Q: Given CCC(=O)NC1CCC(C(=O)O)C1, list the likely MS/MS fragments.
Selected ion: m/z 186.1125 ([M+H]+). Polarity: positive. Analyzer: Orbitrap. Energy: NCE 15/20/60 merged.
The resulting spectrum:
strong (>30%): 112.076 [C6H10NO+]
medium (5-30%): 44.013 [CH2NO+] 67.054 [C5H7+] 69.070 [C5H9+] 130.086 [C6H12NO2+] 168.102 [C9H14NO2+] 186.113 [C9H16NO3+]
weak (<5%): 41.039 [C3H5+] 57.033 [C3H5O+] 84.045 [C4H6NO+] 84.081 [C5H10N+]
